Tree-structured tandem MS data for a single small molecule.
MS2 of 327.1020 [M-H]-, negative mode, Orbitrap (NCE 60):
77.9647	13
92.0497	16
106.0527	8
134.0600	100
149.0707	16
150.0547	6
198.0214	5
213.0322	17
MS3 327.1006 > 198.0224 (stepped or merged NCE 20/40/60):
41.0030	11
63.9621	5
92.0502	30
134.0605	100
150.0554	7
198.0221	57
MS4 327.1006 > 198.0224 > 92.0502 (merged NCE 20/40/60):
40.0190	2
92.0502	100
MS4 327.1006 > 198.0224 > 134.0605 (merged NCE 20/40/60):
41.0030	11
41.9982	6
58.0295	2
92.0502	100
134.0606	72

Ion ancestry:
C14H19N2O5S- -(C6H11NO2)-> C8H8NO3S- -(C2H2O3S)-> C6H6N-
C14H19N2O5S- -(C6H11NO2)-> C8H8NO3S- -(O2S)-> C8H8NO-
Formula: C14H20N2O5S
Smiles: CC(=O)Nc1ccc(S(=O)(=O)NC(CC(C)C)C(=O)O)cc1
